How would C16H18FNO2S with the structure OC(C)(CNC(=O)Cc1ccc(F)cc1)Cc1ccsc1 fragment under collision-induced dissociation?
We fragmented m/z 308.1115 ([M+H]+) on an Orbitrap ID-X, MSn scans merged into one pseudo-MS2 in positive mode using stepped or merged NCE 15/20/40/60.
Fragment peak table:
44.9793  9.4; 53.0385  8.8 [C4H5+]; 58.9948  11.7; 77.0385  11.2 [C6H5+]; 91.0541  10.3 [C7H7+]; 93.0697  9.0 [C7H9+]; 95.0490  6.8; 97.0105  52.1 [C5H5S+]; 103.0540  10.7 [C8H7+]; 109.0445  12.8 [C7H6F+]; 137.0417  100.0 [C8H9S+]; 290.1008  55.6 [C16H17FNOS+]
